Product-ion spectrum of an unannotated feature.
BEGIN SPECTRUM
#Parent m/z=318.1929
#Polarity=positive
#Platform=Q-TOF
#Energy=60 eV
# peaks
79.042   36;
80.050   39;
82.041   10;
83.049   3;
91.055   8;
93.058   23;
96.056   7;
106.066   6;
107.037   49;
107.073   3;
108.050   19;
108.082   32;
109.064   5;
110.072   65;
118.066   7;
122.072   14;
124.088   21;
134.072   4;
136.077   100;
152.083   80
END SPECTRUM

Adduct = [M+H]+
Formula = C16H23N5O2
Groups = amide
Name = N-methyl-2-propyl-N-{[(2S,3S)-3-(1H-1,2,4-triazol-5-yl)oxolan-2-yl]methyl}-1H-pyrrole-3-carboxamide
Smiles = CCCc1[nH]ccc1C(=O)N(C)CC1OCCC1c1ncn[nH]1
